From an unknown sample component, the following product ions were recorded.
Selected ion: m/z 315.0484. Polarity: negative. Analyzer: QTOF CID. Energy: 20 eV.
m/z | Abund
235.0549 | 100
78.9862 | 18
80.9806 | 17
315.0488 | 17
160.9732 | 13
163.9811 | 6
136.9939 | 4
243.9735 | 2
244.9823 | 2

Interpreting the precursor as [M-H]- gives M = 315.0484 + 1.0073, i.e. 316.0557 Da.
Exam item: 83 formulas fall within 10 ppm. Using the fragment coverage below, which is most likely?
C10H16ClF2N2O3P +0.5 ppm, 98%
C11H14FN4O2PS -0.7 ppm, 98%
C12H16N2O4S2 +1.7 ppm, 100%
C13H15ClFN2O2P +4.1 ppm, 99%
C7H17ClN6O2S2 +4.4 ppm, 96%
We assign C12H16N2O4S2, which fits the MS/MS peaks best (+1.7 ppm; RDBE = 6).
Which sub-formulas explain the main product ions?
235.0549 C11H11N2O2S-, loss of CH4O2S
163.9811 C7H2NO2S-, loss of C5H13NO2S
160.9732 C5H5O2S2-, loss of C7H10N2O2
80.9806 C4HS-, loss of C8H14N2O4S
78.9862 CH3O2S-, loss of C11H12N2O2S
Substructures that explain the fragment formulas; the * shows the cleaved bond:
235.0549 *c1cc(C(=O)NCC(=O)N2CCCC2)cs1
163.9811 *C(=O)CNC(=O)c1csc(*)c1
160.9732 *c1csc(S(C)(=O)=O)c1
80.9806 *c1csc(*)c1
Assigned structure CS(=O)(=O)c1cc(C(=O)NCC(=O)N2CCCC2)cs1; molecular formula C12H16N2O4S2.
